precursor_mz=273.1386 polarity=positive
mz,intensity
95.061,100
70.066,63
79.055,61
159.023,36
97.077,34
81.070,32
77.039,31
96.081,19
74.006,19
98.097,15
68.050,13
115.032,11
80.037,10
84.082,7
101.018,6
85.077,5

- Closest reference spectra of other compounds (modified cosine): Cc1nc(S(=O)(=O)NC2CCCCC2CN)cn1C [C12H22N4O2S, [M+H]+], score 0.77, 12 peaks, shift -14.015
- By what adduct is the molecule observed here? [M+H]+
- Formulas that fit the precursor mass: C11H17F5N2 (+0.5 ppm), C11H20N4O2S (+2.3 ppm), C10H22ClFN2O3 (+3.8 ppm), C13H18F2N2O2 (-8.5 ppm); 16 CHNOPSFCl formulas within 10 ppm
- Formula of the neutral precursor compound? C11H20N4O2S
- Which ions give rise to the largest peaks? 95.061 C5H7N2+, 79.055 C6H7+, 70.066 C4H8N+
- Characteristic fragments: 70.066 = pyrrolinium (proline/pyrrolidine immonium)
- Which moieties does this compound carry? secondary amine; sulfonamide; pyrrolidine; imidazole
- Annotated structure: N(CCC1CCCN1)S(=O)(=O)c1cn(C)c(C)n1
- Instrument: Bruker timsTOF Pro 2
- Energy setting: 60 eV
- CCS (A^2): 159.5
